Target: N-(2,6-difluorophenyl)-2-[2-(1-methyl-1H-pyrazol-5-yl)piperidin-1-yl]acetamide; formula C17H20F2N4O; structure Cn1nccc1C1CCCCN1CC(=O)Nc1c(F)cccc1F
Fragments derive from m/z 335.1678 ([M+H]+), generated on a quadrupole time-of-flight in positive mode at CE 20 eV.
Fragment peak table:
135.093:118 149.108:999 161.108:23 178.135:645 239.100:49 253.116:163 335.168:950
CCS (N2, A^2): 172.9
